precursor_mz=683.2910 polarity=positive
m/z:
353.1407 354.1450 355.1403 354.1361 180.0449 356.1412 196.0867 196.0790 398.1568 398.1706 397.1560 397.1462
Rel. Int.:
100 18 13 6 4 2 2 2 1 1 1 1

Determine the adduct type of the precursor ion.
[2M+Na]+
Formula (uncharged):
C17H22N4OS
Identify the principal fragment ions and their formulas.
353.1407 C17H22N4NaOS+; 180.0449 C7H11NNaOS+
Groups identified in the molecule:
amide; thioether; benzene ring; piperidine
Report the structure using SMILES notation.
Cc1ccc(-n2cnnc2SCC(=O)N2CCCCC2)cc1C
Instrument:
Bruker timsTOF Pro 2
Collision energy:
20/40/60 eV combined
Collision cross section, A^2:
278.6
